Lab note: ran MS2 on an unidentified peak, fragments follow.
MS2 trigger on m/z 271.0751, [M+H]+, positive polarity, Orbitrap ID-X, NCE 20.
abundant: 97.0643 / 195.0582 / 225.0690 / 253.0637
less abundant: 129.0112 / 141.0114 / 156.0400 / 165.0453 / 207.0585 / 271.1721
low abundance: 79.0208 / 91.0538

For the [M+H]+ case the neutral comes to 271.0751 - 1.0073 = 270.0678 Da.
My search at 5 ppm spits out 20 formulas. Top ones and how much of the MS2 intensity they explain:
C11H14N2O4S +1.5 ppm, 97%
C10H16ClFO5 +2.9 ppm, 92%
C9H16FO6P +3.6 ppm, 92%
C6H15ClN6O2S +4.6 ppm, 92%
Consensus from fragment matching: C11H14N2O4S (+1.5 ppm error, RDBE 6).
Annotated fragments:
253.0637 C11H13N2O3S+, loss of water (H2O)
225.0690 C10H13N2O2S+, loss of formic acid (or H2O + CO) (CH2O2)
207.0585 C10H11N2OS+, loss of CH4O3
195.0582 C9H11N2OS+, loss of C2H4O3
141.0114 C5H5N2OS+, loss of C6H10O3
129.0112 C4H5N2OS+, loss of C7H10O3
97.0643 C6H9O+, loss of C5H6N2O3S
Substructure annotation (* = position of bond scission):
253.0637 *C(=O)C1(CNC(=O)c2cscn2)CCOCC1
225.0690 *C1(CNC(=O)c2cscn2)CCOCC1
141.0114 *CNC(=O)c1cscn1
129.0112 *NC(=O)c1cscn1
These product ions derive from n1cscc1C(=O)NCC1(C(=O)O)CCOCC1, molecular formula C11H14N2O4S.
